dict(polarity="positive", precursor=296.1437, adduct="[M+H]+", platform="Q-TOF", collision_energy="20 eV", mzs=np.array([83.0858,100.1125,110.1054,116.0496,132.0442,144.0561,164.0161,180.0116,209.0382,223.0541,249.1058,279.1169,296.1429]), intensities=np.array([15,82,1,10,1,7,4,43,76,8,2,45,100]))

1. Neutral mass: 295.1354
2. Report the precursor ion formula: C14H22N3O2S+
3. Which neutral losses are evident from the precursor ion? H3N (ammonia) to 279.1169
4. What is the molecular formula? C14H21N3O2S
5. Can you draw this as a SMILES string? CCCCC(CN)NS(=O)(=O)c1ccc(C#N)cc1C
